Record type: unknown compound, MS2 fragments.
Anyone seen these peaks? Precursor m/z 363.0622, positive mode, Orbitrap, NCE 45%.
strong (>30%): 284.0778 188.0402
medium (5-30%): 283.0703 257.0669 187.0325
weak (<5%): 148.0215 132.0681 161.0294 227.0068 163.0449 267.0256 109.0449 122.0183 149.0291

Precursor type [M+H]+; M(neutral) = 363.0622 - 1.0073 = 362.0549 Da.
Got 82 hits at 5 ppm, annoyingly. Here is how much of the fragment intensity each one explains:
C14H13F3N2O4S +0.3 ppm, 100%
C12H10N8O4S +1.0 ppm, 94%
C13H11F4N4O2P -1.8 ppm, 98%
C17H15FN2O2S2 -2.7 ppm, 100%
NOTE: C17H15FN2O2S2 and C14H13F3N2O4S tie on coverage -> reporting C17H15FN2O2S2 (-2.7 ppm, RDBE 11)
Formulas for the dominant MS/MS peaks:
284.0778 C16H13FN2S+, loss of CH3O2S
283.0703 C16H12FN2S+, loss of CH4O2S
188.0402 C10H8N2S+, loss of C7H8FO2S
187.0325 C10H7N2S+, loss of C7H9FO2S
Each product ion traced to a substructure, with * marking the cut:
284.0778 *Nc1ccc(-c2csc(Cc3ccc(F)cc3)n2)cc1
283.0703 *Nc1ccc(-c2csc(Cc3ccc(F)cc3)n2)cc1
188.0402 *Cc1nc(-c2ccc(N*)cc2)cs1
187.0325 *Cc1nc(-c2ccc(N*)cc2)cs1
In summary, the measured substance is CS(=O)(=O)Nc1ccc(-c2csc(Cc3ccc(F)cc3)n2)cc1, of composition C17H15FN2O2S2.
